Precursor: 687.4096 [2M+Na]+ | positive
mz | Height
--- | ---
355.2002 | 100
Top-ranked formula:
C19H28N2O3
Write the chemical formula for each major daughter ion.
355.2002 C19H28N2NaO3+
What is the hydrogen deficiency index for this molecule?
7
Instrument:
Bruker timsTOF Pro 2
Collision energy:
20/40/60 eV combined
Collision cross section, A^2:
279.9
